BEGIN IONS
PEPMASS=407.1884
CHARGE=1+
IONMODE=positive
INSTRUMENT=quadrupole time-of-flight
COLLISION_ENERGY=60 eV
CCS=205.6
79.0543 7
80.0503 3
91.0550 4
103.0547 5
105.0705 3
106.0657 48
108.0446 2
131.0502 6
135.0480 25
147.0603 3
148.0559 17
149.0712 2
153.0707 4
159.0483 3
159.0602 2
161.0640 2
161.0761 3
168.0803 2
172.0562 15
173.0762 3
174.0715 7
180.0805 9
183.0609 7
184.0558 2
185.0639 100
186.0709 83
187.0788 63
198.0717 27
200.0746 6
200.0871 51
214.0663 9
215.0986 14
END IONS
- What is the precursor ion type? [M+H]+
- Peak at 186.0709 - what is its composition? C12H9FN+
- Determine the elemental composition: C23H23FN4O2
- SMILES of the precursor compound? C(C(=O)N1CC=C(c2c[nH]c3cc(F)ccc23)CC1)C(NC(N)=O)c1ccccc1
